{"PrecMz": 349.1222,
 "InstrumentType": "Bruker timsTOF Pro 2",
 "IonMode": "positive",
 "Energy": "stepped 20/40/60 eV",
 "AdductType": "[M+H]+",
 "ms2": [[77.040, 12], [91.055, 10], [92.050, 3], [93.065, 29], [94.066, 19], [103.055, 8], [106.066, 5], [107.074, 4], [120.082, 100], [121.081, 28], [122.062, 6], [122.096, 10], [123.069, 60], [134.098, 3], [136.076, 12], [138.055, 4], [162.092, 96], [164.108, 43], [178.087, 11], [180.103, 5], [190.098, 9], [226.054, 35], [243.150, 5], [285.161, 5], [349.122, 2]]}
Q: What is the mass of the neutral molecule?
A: 348.1144
Q: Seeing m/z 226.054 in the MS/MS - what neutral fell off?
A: C7H9NO
Q: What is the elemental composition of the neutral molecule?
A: C17H20N2O4S
Q: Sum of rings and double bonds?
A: 9
Q: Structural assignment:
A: c1(OC)cccc(NS(=O)(=O)c2c(C)cc(NC(C)=O)cc2C)c1
Q: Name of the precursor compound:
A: N-{4-[(3-methoxyphenyl)sulfamoyl]-3,5-dimethylphenyl}acetamide
